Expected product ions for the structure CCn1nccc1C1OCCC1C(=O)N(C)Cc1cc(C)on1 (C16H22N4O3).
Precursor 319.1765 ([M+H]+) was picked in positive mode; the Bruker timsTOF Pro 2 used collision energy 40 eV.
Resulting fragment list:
         M/Z      rel_int
      69.034           10
      96.045          100
      97.029           68
     109.077            7
     119.061           12
     123.056           12
     127.087           14
     147.092           10
     153.066           13
     165.103            9
     193.098           13
     233.141            9
